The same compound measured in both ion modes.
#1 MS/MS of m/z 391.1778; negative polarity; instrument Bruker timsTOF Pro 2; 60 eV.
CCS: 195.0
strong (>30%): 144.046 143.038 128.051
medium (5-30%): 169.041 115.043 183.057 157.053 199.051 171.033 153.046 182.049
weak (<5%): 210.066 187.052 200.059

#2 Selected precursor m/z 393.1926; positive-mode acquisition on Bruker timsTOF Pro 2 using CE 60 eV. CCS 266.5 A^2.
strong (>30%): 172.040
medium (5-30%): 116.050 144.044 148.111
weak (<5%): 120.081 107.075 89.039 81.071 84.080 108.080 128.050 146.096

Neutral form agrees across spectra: 392.1851 from 391.1778 as [M-H]-, 392.1853 from 393.1926 as [M+H]+.
1. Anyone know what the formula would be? C22H24N4O3
2. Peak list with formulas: from the [M+H]+ precursor, 172.040 C10H6NO2+; 148.111 C10H14N+; 144.044 C9H6NO+; 120.081 C8H10N+; 116.050 C8H6N+
3. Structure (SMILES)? Cn1cccc1C1CCCCN1C(=O)CNC(=O)c1cnc2ccccc2c1O
